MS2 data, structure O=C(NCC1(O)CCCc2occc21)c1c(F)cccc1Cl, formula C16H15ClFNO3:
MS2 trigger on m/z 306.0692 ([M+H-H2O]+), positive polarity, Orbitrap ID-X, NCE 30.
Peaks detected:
105.0697|8
123.0803|2
133.0646|32
156.9849|100
158.0599|4
174.0116|20
278.0744|4
306.0691|6
